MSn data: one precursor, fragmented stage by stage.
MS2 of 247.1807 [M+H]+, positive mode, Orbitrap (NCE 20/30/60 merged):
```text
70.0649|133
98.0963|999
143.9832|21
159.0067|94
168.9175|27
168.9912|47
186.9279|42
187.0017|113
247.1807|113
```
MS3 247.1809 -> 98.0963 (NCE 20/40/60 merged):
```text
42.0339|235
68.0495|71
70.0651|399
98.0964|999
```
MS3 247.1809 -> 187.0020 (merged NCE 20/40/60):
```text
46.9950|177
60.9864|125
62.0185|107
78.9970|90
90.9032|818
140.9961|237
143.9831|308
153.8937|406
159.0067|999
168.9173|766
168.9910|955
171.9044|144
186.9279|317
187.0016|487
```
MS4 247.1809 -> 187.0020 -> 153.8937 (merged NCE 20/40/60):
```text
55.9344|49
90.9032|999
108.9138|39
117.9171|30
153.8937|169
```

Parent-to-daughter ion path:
C15H23N2O+ -(C9H11NO)-> C6H12N+
State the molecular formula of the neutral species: C15H22N2O. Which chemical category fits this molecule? Piperidines / Piperidinecarboxylic acids and derivatives. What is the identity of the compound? mepivacaine. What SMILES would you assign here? Cc1cccc(C)c1NC(=O)C1CCCCN1C.
